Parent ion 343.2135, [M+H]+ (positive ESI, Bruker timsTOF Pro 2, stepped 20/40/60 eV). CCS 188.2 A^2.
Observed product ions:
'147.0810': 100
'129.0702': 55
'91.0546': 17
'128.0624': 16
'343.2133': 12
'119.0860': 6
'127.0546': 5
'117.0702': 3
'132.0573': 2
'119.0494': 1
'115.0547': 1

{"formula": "C19H26N4O2", "smiles": "C(=O)(c1ccccc1CCC)N1CCC(c2n[nH]c(=O)n2CC)CC1"}
